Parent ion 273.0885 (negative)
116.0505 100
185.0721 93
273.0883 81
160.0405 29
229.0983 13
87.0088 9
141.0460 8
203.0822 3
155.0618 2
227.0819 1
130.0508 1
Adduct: [M-H]-
Neutral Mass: 274.0954
Formula: C14H14N2O4
Fragments: 229.0983 C13H13N2O2-; 185.0721 C11H9N2O-; 116.0505 C8H6N-
Smiles: O=C(O)C1CN(C(=O)c2cc3ccccc3[nH]2)CCO1
Name: 4-(1H-indole-2-carbonyl)morpholine-2-carboxylic acid
Instrument: Bruker timsTOF Pro 2
Collision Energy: stepped 20/40/60 eV
Ccs: 161.2
